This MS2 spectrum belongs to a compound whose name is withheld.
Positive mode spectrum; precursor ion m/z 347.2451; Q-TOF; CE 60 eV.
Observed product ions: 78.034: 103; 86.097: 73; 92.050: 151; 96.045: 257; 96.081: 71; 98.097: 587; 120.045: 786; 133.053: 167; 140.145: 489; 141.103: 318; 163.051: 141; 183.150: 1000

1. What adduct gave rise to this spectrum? [M+H]+
2. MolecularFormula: C19H30N4O2
3. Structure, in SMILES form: CCCN1CCC(CNC(=O)N2CCC(Oc3cccnc3)C2)CC1
